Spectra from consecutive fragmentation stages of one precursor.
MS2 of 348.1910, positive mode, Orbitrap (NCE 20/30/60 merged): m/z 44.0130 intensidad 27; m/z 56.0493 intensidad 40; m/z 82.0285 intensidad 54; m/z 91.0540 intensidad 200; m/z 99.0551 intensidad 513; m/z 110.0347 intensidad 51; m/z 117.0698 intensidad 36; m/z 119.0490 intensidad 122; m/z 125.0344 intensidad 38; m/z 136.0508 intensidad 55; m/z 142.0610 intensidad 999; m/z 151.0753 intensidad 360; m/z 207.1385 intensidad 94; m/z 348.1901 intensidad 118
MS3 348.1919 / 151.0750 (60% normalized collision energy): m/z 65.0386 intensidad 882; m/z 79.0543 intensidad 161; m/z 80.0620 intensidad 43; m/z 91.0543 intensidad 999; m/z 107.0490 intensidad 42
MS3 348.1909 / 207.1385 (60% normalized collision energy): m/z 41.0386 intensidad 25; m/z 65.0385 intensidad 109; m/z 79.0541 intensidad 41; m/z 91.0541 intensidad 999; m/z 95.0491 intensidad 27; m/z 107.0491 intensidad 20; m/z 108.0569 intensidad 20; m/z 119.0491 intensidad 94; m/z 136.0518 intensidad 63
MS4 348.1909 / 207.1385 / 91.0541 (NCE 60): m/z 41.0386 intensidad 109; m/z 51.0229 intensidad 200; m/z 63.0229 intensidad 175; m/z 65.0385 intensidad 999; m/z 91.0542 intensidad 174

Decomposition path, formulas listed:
C18H26N3O4+, minus C9H15N3O2 gives C9H11O2+
C18H26N3O4+, minus C5H7N3O2 gives C13H19O2+, minus C6H12O2 gives C7H7+
- Determine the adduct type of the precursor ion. [M+H]+
- Write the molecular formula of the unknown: C18H25N3O4
- Resolved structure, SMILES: c1c(C(=O)NC(C)c2ccc(OCCCC)c(OC)c2)n(C)[nH]c1=O
